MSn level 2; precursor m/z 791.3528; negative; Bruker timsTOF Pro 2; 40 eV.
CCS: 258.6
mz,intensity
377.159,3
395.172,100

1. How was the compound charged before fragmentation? [2M-H]-
2. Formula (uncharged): C21H24N4O4
3. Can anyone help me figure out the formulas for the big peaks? 395.172 C21H23N4O4-
